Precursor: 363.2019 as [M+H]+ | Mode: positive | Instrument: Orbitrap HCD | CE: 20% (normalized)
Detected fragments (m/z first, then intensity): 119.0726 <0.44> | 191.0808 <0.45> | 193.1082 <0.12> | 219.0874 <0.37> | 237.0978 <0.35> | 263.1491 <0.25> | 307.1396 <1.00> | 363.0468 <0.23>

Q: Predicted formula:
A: C18H26N4O4
Q: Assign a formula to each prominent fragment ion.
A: 307.1396 C14H19N4O4+; 263.1491 C13H19N4O2+; 237.0978 C10H13N4O3+; 219.0874 C10H11N4O2+; 193.1082 C9H13N4O+; 191.0808 C10H11N2O2+
